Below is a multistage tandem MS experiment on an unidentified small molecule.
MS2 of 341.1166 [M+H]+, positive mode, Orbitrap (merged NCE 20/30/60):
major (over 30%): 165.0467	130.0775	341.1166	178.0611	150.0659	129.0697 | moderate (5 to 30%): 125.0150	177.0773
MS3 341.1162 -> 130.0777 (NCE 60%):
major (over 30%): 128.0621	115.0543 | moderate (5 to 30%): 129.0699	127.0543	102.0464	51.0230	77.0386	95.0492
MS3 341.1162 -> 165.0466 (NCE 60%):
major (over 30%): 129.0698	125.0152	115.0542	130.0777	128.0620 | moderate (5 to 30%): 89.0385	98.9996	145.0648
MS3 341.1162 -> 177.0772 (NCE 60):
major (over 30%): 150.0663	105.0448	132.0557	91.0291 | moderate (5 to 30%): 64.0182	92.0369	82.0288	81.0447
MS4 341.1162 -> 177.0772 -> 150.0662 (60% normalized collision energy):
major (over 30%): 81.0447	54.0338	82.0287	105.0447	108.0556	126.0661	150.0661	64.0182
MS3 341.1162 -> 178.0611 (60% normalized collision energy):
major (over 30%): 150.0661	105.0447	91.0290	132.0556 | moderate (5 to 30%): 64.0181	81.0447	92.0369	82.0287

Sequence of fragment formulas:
C18H18ClN4O+ -(C8H8ClN4O)-> C10H10+
C18H18ClN4O+ -(C8H8N4O)-> C10H10Cl+
C18H18ClN4O+ -(C10H9Cl)-> C8H9N4O+ -(CHN)-> C7H8N3O+
Neutral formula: C18H17ClN4O
Structure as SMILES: Cc1nc2nccc(C(=O)NC3CC(c4ccc(Cl)cc4)C3)c2[nH]1
